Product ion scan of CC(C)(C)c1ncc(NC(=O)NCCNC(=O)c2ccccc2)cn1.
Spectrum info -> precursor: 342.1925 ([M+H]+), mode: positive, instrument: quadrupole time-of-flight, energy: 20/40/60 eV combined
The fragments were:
DOMINANT [>30%]: 178.0987; 148.0725
INTERMEDIATE [5-30%]: 165.1029; 105.0346; 163.0749; 342.1936; 152.1193; 77.0401
MINOR [<5%]: 162.0672; 122.0358; 137.0833; 191.0824
Collision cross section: 191.2
